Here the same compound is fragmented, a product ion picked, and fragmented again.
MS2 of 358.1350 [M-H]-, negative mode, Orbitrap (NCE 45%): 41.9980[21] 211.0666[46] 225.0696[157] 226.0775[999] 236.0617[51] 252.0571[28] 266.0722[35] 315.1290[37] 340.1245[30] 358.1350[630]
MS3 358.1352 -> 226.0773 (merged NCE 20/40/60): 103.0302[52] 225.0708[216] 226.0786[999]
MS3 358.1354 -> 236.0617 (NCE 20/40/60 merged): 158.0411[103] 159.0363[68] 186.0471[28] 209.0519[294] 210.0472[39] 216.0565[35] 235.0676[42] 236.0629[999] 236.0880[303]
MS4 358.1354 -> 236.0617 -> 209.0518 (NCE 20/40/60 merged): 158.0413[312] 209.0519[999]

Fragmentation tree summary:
C22H17FN3O- -(C9H8O)-> C13H9FN3-
C22H17FN3O- -(C8H10O)-> C14H7FN3- -(CHN)-> C13H6FN2-
{"formula": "C22H18FN3O", "smiles": "O=C(CCc1ccccc1)Nc1c(-c2ccc(F)cc2)nc2ccccn12"}
